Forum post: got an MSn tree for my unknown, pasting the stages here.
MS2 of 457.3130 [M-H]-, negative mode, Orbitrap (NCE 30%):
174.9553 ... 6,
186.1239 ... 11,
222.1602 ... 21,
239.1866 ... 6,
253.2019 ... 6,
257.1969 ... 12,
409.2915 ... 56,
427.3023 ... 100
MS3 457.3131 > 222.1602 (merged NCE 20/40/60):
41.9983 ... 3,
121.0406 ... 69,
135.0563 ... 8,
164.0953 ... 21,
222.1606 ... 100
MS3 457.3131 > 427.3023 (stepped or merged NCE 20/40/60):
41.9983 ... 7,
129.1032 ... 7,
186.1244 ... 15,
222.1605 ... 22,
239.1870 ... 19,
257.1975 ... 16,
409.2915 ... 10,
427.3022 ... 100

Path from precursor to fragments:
C21H41N6O5- -(C9H21N3O4)-> C12H20N3O-
C21H41N6O5- -(CH2O)-> C20H39N6O4-
Formula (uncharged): C21H42N6O5. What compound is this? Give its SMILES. CC(C)CC(NC(=O)C(CCCCN)NC(=O)C(CO)NC(=O)C(N)CC(C)C)C(N)=O. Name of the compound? LSKL, Inhibitor of Thrombospondin (TSP-1).
